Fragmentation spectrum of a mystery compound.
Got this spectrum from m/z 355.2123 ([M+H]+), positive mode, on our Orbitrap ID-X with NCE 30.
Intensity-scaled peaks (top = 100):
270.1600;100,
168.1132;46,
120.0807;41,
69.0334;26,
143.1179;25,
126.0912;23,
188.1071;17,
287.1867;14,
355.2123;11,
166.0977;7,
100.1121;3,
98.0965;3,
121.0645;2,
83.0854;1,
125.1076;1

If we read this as [M+H]+, the neutral should be 355.2123 - 1.0073 = 354.2050 Da.
Candidates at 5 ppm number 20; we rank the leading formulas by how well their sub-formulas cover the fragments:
C20H26N4O2 -1.6 ppm, 100%
C13H23FN10O +2.8 ppm, 100%
C10H24F2N10O2 -0.4 ppm, 84%
Rather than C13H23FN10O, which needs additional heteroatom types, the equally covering C20H26N4O2 is selected (-1.6 ppm, RDBE 10).
Main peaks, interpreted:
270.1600 C16H20N3O+, loss of C4H7NO
188.1071 C12H14NO+, loss of C8H13N3O
168.1132 C8H14N3O+, loss of C12H13NO
120.0807 C8H10N+, loss of C12H17N3O2
69.0334 C4H5O+, loss of C16H22N4O
Substructure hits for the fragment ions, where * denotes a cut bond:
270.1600 *C(Cc1ccccc1)c1nnc(N2CCCCCC2)o1
188.1071 *C(Cc1ccccc1)NC(=O)C1CC1
168.1132 *c1nnc(N2CCCCCC2)o1
120.0807 *NC(*)Cc1ccccc1
In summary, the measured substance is O=C(NC(Cc1ccccc1)c1nnc(N2CCCCCC2)o1)C1CC1, of composition C20H26N4O2.
